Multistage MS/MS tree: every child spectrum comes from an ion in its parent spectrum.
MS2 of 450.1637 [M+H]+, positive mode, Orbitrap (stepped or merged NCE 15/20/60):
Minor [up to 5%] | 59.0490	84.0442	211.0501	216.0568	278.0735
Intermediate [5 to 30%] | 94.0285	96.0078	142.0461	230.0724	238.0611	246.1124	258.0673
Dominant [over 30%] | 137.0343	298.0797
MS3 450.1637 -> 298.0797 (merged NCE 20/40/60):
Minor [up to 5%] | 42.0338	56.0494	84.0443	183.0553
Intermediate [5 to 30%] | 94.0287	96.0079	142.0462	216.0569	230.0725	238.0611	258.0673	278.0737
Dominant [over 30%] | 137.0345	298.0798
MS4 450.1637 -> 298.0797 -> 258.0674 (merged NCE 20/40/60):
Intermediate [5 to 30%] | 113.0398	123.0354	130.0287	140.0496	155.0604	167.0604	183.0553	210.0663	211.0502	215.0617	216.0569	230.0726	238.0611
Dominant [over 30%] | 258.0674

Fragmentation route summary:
C22H23F3N3O4+ -(C9H12O2)-> C13H11F3N3O2+ -(F2H2)-> C13H9FN3O2+
Formula	C22H22F3N3O4
Smiles	COCCOc1ccc(C2NC(=O)NC(C)=C2C(=O)Nc2ccccc2C(F)(F)F)cc1
